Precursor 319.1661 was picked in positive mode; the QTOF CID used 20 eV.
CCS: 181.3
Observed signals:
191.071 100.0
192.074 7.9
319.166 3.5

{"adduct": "[M+H]+", "formula": "C17H22N2O4", "fragments": "191.071 C11H11O3+", "smiles": "COc1cc(OC2CC2)ccc1C(=O)NC1CCC(=O)NC1C"}
